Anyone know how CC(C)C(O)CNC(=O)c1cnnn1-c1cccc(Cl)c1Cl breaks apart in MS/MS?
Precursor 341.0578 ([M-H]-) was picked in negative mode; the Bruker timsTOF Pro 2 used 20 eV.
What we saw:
strong (>30%): 112.0155 341.0587 [C14H15Cl2N4O2-]
medium (5-30%): 68.0258 [C2H2N3-] 183.9722
